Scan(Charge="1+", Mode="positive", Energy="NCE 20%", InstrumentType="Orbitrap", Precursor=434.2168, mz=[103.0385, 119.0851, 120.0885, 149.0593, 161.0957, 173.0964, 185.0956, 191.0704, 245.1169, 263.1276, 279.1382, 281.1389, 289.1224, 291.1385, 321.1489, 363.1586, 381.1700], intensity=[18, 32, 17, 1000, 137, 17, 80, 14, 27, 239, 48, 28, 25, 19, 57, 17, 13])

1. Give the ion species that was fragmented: [M+NH4]+
2. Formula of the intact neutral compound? C23H28O7
3. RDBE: 10
4. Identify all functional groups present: alcohol; benzene ring
5. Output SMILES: CCc1ccc(C2OC(CO)C(O)C(O)C2O)cc1Cc1ccc2c(c1)OCCO2
6. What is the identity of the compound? Licogliflozin
